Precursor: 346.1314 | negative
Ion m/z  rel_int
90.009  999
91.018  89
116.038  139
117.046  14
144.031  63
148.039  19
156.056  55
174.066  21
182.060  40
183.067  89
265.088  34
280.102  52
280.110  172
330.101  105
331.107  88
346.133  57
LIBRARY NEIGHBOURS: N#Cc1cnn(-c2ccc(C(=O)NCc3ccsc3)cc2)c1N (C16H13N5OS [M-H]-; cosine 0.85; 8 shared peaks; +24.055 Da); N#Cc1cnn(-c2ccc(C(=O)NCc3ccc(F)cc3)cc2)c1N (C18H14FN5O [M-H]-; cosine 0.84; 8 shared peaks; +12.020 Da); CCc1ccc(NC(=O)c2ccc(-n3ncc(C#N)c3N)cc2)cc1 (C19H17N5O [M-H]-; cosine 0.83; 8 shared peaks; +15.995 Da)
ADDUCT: [M-H]-
FORMULA: C19H17N5O2
SMILES: COc1cccc(CNC(=O)c2ccc(-n3ncc(C#N)c3N)cc2)c1
INSTRUMENT: Bruker timsTOF Pro 2
COLLISION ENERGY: 40 eV
CCS: 193.8
